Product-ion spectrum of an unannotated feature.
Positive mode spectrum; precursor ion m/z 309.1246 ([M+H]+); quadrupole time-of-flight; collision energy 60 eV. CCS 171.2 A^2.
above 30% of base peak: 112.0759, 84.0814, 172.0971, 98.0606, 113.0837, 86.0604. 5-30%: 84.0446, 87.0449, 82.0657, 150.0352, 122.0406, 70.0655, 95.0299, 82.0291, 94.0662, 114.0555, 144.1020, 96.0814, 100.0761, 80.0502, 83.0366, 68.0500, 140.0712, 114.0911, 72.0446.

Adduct [M+H]+ -> M = 309.1246 - 1.0073 = 308.1173 Da
Accurate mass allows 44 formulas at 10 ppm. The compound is C15H17FN2O4 (+0.3 ppm, 8 rings plus double bonds).
Reading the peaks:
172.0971 C8H14NO3+, loss of C7H4FNO
113.0837 C6H11NO+, loss of C9H7FNO3
112.0759 C6H10NO+, loss of C9H8FNO3
98.0606 C5H8NO+, loss of C10H10FNO3
86.0604 C4H8NO+, loss of C11H10FNO3
84.0814 C5H10N+, loss of C10H8FNO4
84.0446 C4H6NO+, loss of C11H12FNO3
Cleaved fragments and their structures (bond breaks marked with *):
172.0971 *CN1CC(C)OC(C(=O)OC)C1
113.0837 *CN1CC(*)OC(C)C1
112.0759 *CN1CC(*)OC(C)C1
98.0606 *C1CN(*)CC(C)O1
These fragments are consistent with methyl (6R)-4-[(5-fluoro-1,3-benzoxazol-2-yl)methyl]-6-methylmorpholine-2-carboxylate, C15H17FN2O4 (COC(=O)C1CN(Cc2nc3cc(F)ccc3o2)CC(C)O1).
